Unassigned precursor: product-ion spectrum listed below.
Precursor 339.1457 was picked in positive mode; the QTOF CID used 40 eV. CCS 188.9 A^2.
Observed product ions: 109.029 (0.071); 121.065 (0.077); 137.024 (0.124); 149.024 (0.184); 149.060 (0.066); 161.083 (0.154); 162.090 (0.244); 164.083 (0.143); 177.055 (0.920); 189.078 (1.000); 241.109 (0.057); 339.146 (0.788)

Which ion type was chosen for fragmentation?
[M+H]+
The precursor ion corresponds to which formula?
C18H19N4O3+
Precursor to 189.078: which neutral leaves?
C9H10O2
Formula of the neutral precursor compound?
C18H18N4O3
Calc. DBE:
12
SMILES:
c1cc(C(=O)Nc2cnc3c(c2)c(C)nn3C)cc2c1OCCCO2
